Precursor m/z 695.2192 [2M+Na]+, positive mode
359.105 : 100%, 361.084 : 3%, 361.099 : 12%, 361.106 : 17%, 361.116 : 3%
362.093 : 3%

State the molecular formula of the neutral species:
C16H18ClFN4O
rdbe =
9
Instrument:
Bruker timsTOF Pro 2
Energy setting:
40 eV
CCS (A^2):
233.3
